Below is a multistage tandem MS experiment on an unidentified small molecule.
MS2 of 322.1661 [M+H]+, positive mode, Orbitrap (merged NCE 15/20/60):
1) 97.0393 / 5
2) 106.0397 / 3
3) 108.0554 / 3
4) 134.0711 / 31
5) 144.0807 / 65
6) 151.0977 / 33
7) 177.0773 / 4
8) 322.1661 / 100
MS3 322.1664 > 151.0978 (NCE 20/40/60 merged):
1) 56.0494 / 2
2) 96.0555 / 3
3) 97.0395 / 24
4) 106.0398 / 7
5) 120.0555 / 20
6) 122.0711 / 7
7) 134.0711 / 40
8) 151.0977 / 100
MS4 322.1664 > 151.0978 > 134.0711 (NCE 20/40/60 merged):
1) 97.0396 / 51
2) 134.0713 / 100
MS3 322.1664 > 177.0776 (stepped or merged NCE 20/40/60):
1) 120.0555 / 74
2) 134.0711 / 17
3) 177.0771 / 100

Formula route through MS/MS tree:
C18H20N5O+ -(C11H9NO)-> C7H11N4+ -(H3N)-> C7H8N3+
C18H20N5O+ -(C10H11N)-> C8H9N4O+
{"formula": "C18H19N5O", "smiles": "Cn1cc(CC(=O)N2CC(Nc3ncccn3)C2)c2ccccc21"}
